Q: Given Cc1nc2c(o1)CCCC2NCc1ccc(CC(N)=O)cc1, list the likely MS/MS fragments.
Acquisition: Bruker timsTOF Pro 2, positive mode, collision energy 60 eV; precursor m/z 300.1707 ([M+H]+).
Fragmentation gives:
65.0393   27 C5H5+; 67.0553   58 C5H7+; 77.0394   16 C6H5+; 79.0549   3 C6H7+; 93.0349   3 C6H5O+; 93.0565   3 C6H7N+; 94.0656   29 C6H8N+; 95.0495   64 C6H7O+; 103.0551   3 C8H7+; 105.0700   21 C8H9+; 108.0816   23 C7H10N+; 134.0601   7 C8H8NO+; 136.0763   100 C8H10NO+
Collision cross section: 166.3
